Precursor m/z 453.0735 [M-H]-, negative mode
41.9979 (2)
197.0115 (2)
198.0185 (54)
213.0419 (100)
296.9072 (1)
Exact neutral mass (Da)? 454.0811. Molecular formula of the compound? C19H20Cl2N4O5. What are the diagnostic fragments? 41.9979 = cyanate. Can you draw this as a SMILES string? c1c(C=NNC(=O)NN=Cc2cc(Cl)c(OC)c(OC)c2)cc(OC)c(OC)c1Cl. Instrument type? Orbitrap ID-X. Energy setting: NCE 20%.
